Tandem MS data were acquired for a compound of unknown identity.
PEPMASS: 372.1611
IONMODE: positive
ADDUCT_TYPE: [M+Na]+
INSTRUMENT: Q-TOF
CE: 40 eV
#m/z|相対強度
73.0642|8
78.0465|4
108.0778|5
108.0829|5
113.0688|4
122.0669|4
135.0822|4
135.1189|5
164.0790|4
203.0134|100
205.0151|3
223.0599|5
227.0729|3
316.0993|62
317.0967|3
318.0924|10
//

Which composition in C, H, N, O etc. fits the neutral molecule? C19H27NO3S. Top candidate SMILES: CC(C)CC(NC(=O)C1Cc2ccccc2S1)C(=O)OC(C)(C)C.
